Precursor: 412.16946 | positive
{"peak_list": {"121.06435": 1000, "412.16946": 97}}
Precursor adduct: [M+H]+. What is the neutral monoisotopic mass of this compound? 411.1617. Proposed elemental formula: C22H25N3O3S. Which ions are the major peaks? 121.06435 C8H9O+. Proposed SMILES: COc1ccc(CN2C(=O)CSC2=NN=C(C)c2ccc(OC(C)C)cc2)cc1. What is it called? 3-(4-methoxybenzyl)-1,3-thiazolidine-2,4-dione 2-{[1-(4-isopropoxyphenyl)ethylidene]hydrazone}. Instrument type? Orbitrap ID-X. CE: NCE 20%.
